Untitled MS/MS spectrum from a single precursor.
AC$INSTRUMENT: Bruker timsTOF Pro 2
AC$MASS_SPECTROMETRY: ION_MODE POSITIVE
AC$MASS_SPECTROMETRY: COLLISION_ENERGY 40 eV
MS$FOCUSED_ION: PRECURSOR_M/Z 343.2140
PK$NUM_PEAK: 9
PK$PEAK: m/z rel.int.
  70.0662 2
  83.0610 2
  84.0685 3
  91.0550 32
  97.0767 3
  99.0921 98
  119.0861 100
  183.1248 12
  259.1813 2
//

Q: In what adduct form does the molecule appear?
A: [M+H]+
Q: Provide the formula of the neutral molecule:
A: C19H26N4O2
Q: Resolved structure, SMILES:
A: Cc1nc(CN2CCN(C(=O)CC(C)(C)c3ccccc3)CC2)no1
Q: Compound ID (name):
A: 3-methyl-1-{4-[(5-methyl-1,2,4-oxadiazol-3-yl)methyl]piperazin-1-yl}-3-phenylbutan-1-one
